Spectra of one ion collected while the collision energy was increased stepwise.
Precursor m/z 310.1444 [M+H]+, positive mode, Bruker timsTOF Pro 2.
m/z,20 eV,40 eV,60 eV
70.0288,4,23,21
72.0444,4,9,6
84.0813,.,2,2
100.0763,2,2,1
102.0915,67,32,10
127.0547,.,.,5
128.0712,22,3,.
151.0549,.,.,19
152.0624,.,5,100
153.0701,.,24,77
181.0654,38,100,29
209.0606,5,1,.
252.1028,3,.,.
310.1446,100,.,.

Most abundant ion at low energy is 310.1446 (C19H20NO3+); at high energy it is 152.0624 (C12H8+).
Question: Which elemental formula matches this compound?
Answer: C19H19NO3
Question: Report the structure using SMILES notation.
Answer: CC1COCCN1C(=O)Cc1coc2ccc3ccccc3c12
